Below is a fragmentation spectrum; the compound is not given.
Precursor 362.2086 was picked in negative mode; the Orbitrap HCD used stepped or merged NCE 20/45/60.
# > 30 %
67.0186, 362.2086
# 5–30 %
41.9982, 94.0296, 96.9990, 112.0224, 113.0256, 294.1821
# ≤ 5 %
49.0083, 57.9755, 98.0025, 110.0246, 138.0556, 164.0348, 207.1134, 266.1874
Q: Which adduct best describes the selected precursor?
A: [M-H]-
Q: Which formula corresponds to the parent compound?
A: C19H29N3O4
Q: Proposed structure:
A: C1CN(C2(CNC(=O)C(C)NC(=O)c3ccoc3)CCCCC2)CCO1
